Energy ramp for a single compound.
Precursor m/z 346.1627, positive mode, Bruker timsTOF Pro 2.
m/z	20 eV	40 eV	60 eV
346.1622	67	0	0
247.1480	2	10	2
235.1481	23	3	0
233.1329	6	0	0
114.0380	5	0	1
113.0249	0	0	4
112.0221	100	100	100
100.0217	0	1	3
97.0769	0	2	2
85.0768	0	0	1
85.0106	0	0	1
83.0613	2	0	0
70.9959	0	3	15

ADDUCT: [M+H]+
FRAGMENTS: 235.1481 C10H23N2O2S+, 112.0221 C5H6NS+
FORMULA: C15H27N3O2S2
SMILES: Cc1ncc(CN2CCN(S(=O)(=O)CCC(C)(C)C)CC2)s1
